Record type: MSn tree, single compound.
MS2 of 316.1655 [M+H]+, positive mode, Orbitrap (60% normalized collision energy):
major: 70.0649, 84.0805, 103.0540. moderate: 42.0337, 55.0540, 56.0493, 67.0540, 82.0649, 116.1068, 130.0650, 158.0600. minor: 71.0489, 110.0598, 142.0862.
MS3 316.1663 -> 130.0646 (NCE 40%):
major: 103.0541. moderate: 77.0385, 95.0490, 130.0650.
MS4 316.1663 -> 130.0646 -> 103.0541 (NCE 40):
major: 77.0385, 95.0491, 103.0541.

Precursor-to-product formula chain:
C17H22N3O3+ -(C8H14N2O3)-> C9H8N+ -(CHN)-> C8H7+
Formula: C17H21N3O3
Smiles: COC1CCCN(C(=O)NCc2coc(-c3ccccc3)n2)C1
